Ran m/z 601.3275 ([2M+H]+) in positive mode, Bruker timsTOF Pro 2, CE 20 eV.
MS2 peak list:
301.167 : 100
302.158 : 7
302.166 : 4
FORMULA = C16H20N4O2
PRECURSOR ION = C32H41N8O4+
